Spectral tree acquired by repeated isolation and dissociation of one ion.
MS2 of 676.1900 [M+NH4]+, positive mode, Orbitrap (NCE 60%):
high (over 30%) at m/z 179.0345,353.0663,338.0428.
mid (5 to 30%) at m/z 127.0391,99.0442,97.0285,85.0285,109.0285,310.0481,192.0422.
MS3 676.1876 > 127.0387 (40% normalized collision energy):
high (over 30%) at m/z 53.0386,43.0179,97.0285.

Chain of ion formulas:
C31H34NO16+ -(C25H27NO13)-> C6H7O3+
Suggest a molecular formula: C31H30O16
What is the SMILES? c12cc(Oc3cc4cc(OC)c(OC5OC(COC(=O)CC(C)(O)CC(=O)O)C(O)C(O)C5O)cc4oc3=O)ccc1ccc(=O)o2
What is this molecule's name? HY-N8128
Which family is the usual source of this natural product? Thymelaeaceae
